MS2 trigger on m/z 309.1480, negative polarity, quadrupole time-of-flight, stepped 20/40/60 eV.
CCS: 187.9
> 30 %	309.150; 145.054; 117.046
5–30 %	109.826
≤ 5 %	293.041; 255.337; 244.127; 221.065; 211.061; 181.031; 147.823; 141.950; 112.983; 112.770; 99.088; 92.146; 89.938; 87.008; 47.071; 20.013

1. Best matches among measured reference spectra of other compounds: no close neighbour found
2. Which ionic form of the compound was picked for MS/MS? [M-H]-
3. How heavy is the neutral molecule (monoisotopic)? 310.1542
4. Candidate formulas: C15H22F4O2 (-1.0 ppm), C15H23ClN4O (-2.5 ppm), C18H21F3O (+2.7 ppm), C16H18N6O (+3.4 ppm), C18H27ClS (+9.9 ppm); 32 CHNOPSFCl formulas within 10 ppm
5. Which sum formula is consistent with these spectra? C16H18N6O
6. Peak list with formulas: 117.046 C7H5N2-
7. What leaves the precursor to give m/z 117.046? C9H12N4O
8. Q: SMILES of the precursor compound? CCCn1cc(C(=O)Nc2cccc(-c3nncn3C)c2)cn1
